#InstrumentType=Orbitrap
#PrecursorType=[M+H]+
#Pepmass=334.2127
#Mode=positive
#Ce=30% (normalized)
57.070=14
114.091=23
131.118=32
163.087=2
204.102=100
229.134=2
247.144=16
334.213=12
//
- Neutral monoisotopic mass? 333.2052
- Annotate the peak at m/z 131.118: C6H15N2O+
- Mass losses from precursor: C4H9NO (morpholine) to 247.144
- Key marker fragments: 57.070 = butyl cation
- Formula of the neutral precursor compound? C18H27N3O3
- Annotation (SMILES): CC(C)(C)C(=O)Nc1ccccc1C(=O)NCCN1CCOCC1
